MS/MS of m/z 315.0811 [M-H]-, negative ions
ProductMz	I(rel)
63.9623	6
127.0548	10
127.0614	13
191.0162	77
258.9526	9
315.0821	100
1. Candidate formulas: C16H16N2O3S (+0.7 ppm), C13H15ClF2N4O (-5.9 ppm), C12H16N2O8 (-7.2 ppm); 66 CHNOPSFCl formulas within 10 ppm
2. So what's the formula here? C16H16N2O3S
3. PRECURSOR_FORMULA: C16H15N2O3S-
4. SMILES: CC(C)c1noc(CS(=O)(=O)c2ccc3ccccc3c2)n1
5. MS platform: Bruker timsTOF Pro 2
6. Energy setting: stepped 20/40/60 eV
7. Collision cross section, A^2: 174.3
